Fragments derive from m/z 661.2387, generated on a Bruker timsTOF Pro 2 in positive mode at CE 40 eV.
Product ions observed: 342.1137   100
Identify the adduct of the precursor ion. [2M+Na]+. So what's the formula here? C17H21NO3S. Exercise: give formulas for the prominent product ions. 342.1137 C17H21NNaO3S+.
